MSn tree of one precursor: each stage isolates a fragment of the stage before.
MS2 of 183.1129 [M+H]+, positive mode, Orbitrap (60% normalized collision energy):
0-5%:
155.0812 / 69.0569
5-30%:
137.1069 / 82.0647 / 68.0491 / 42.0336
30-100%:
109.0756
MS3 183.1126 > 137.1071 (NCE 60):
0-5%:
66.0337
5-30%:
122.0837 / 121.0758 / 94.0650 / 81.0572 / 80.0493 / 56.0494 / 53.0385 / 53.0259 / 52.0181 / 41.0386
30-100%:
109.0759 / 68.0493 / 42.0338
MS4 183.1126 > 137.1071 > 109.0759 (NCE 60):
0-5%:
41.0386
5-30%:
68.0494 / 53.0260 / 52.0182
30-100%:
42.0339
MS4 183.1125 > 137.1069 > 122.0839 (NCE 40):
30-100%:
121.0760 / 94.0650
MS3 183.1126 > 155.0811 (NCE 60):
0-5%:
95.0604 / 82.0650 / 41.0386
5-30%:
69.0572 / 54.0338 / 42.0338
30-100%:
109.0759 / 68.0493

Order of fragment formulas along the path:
C9H15N2O2+ -(CH2O2)-> C8H13N2+ -(C2H4)-> C6H9N2+
C9H15N2O2+ -(CH2O2)-> C8H13N2+ -(CH3)-> C7H10N2+
C9H15N2O2+ -(C2H4)-> C7H11N2O2+
Formula: C9H14N2O2
Smiles: CCn1nc(C)c(CC(=O)O)c1C
Name: (1-ethyl-3,5-dimethyl-1H-pyrazol-4-yl)acetic acid
